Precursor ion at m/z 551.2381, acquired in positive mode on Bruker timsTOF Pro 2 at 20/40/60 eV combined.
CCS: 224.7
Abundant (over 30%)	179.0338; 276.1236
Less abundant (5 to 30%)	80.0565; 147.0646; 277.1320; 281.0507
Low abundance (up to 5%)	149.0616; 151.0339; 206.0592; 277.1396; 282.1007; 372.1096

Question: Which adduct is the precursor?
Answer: [2M+H]+
Question: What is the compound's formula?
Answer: C15H17NO4
Question: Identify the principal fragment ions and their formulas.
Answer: 276.1236 C15H18NO4+; 149.0616 C9H9O2+
Question: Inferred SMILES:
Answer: O=C(O)COc1cccc(C(=O)NCC2CC=CC2)c1
Question: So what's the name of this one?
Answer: 2-(3-{[(cyclopent-3-en-1-yl)methyl]carbamoyl}phenoxy)acetic acid
